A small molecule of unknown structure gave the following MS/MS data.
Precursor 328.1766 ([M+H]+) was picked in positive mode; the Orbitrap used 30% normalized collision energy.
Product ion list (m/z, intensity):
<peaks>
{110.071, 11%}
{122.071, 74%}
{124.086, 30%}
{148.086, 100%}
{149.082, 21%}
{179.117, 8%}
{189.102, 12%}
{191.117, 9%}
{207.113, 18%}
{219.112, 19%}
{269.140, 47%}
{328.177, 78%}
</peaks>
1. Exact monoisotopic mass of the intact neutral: 327.1695
2. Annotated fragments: 148.086 C8H10N3+, 124.086 C6H10N3+, 122.071 C6H8N3+
3. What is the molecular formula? C17H21N5O2
4. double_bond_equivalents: 10
5. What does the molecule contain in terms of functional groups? amide, aniline nitrogen
6. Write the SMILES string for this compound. Cc1ccc(N2CC(N(C)C(=O)c3noc4c3CCCC4)C2)nn1
